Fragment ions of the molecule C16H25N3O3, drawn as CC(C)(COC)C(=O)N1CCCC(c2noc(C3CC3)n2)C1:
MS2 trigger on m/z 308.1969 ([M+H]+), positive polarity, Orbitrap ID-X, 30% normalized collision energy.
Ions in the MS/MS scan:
55.0540:106 72.0442:22 87.0801:999 96.0441:69 122.0597:49 144.1381:43 154.0498:24 155.1178:29 165.0656:105 213.1597:24 308.1978:23
